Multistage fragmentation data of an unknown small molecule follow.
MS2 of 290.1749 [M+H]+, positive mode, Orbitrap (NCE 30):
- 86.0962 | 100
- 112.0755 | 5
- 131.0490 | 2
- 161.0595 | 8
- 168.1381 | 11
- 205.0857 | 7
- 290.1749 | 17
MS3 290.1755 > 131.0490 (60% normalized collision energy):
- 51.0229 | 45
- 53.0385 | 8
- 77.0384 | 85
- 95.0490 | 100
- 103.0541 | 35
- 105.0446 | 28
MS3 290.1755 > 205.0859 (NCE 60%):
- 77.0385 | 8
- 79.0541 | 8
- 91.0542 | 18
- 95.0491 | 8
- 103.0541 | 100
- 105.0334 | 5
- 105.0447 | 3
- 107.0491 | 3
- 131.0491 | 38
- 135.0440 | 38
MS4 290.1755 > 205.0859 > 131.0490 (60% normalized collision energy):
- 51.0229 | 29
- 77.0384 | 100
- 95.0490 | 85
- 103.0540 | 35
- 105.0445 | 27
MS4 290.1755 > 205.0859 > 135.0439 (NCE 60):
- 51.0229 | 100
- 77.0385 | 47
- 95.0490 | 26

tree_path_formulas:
C17H24NO3+ -(C8H17NO2)-> C9H7O+
C17H24NO3+ -(C5H11N)-> C12H13O3+ -(C3H6O2)-> C9H7O+
C17H24NO3+ -(C5H11N)-> C12H13O3+ -(C4H6O)-> C8H7O2+
Formula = C17H23NO3
Smiles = O=C(CCCCc1ccc2c(c1)OCO2)N1CCCCC1
Name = Tetrahydropiperine
Reported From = Piper tuberculatum, Piper swartzianum, Piper longum
